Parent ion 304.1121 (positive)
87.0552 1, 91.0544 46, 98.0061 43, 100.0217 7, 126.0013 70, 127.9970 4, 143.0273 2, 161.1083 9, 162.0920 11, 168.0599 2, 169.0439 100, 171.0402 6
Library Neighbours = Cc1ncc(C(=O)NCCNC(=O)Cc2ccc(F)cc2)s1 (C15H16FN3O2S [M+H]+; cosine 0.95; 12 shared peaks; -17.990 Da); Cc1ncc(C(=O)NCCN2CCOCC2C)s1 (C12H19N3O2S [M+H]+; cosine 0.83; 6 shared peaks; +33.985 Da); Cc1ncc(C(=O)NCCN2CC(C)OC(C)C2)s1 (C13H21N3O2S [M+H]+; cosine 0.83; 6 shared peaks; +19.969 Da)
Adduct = [M+H]+
Candidate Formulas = C15H17N3O2S (+2.2 ppm), C20H14FNO (-3.7 ppm), C13H19FNO4P (+4.1 ppm), C8H20ClFN5O2P (+6.9 ppm); 44 CHNOPSFCl formulas within 10 ppm
Formula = C15H17N3O2S
Precursor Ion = C15H18N3O2S+
Fragments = 169.0439 C7H9N2OS+; 162.0920 C10H12NO+; 126.0013 C5H4NOS+; 98.0061 C4H4NS+; 91.0544 C7H7+
Smiles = Cc1ncc(C(=O)NCCNC(=O)Cc2ccccc2)s1
Instrument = Bruker timsTOF Pro 2
Collision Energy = 40 eV
Ccs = 164.8
